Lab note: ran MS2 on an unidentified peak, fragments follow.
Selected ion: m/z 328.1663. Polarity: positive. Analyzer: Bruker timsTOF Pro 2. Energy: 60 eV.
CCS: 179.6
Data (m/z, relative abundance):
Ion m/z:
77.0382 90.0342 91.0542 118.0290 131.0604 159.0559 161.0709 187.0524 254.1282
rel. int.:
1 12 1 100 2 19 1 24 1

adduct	[M+H]+
formula	C18H21N3O3
smiles	Cc1nc2cc(C(=O)N3CCCCC34CCOC4)ccc2c(=O)[nH]1
name	2-methyl-7-{2-oxa-6-azaspiro[4.5]decane-6-carbonyl}-3,4-dihydroquinazolin-4-one
